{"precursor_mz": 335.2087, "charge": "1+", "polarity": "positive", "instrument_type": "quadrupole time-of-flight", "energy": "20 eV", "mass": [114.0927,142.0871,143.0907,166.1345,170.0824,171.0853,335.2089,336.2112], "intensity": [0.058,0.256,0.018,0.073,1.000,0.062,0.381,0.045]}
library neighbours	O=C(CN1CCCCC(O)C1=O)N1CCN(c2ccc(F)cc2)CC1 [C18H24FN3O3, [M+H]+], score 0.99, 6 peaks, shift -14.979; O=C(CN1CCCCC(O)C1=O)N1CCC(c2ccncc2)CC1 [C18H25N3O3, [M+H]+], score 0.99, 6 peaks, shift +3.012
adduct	[M+H]+
candidate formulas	C17H26N4O3 (+2.8 ppm), C12H27ClN8O (+5.4 ppm), C11H27N8O2P (+5.9 ppm), C16H30O7 (+6.8 ppm), C14H27F5N2O (-8.8 ppm); 19 CHNOPSFCl formulas within 10 ppm
formula	C17H26N4O3
fragments	170.0824 C8H12NO3+, 166.1345 C9H16N3+, 142.0871 C7H12NO2+
groups	amide, lactam, alcohol, pyrazole
smiles	Cc1c(NC(=O)CN2CCCCC(O)C2=O)cnn1C1CCCC1
name	N-(1-cyclopentyl-5-methyl-1H-pyrazol-4-yl)-2-(3-hydroxy-2-oxoazepan-1-yl)acetamide
